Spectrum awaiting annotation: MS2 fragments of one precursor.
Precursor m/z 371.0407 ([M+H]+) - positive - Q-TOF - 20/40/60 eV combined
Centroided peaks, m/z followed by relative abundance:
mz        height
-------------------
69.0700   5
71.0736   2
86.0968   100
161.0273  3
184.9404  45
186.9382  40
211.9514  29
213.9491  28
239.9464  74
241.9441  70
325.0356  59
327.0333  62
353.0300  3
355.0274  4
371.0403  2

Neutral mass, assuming [M+H]+: 371.0407 - 1.0073 = 370.0334 Da.
Allowing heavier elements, C15H16BrFN2O3 fits at +1.6 ppm (RDBE 8).
Key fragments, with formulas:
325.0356 C14H15BrFN2O+, loss of formic acid (or H2O + CO) (CH2O2)
239.9464 C9H4BrFNO+, loss of C6H13NO2
211.9514 C8H4BrFN+, loss of C7H13NO3
86.0968 C5H12N+, loss of C10H5BrFNO3
69.0700 C5H9+, loss of C10H8BrFN2O3
Substructure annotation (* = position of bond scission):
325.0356 *C(NC(=O)c1cc2c(F)cc(Br)cc2[nH]1)C(C)(C)C
239.9464 *C(=O)c1cc2c(F)cc(Br)cc2[nH]1
211.9514 *c1cc2c(F)cc(Br)cc2[nH]1
86.0968 *NC(*)C(C)(C)C
The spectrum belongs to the C15H16BrFN2O3 compound c12cc(C(=O)NC(C(=O)O)C(C)(C)C)[nH]c1cc(Br)cc2F.
